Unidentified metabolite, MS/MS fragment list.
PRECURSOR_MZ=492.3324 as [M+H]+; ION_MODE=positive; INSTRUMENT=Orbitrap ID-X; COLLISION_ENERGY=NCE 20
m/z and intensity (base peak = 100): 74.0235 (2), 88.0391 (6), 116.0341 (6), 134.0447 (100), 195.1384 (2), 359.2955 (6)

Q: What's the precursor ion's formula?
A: C28H46NO6+
Q: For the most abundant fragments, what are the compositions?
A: 359.2955 C24H39O2+, 134.0447 C4H8NO4+, 116.0341 C4H6NO3+, 88.0391 C3H6NO2+
Q: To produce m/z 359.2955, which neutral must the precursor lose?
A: C4H7NO4
Q: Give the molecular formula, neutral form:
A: C28H45NO6
Q: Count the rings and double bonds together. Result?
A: 7
Q: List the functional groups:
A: carboxylic acid; ester; primary amine; steroid-type tetracycle
Q: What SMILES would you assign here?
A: CC(CCC(=O)O)C1CCC2C3CCC4CC(OC(=O)C(N)CC(=O)O)CCC4(C)C3CCC12C
Q: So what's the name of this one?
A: alpha-2,3-sialyltransferase-IN-1
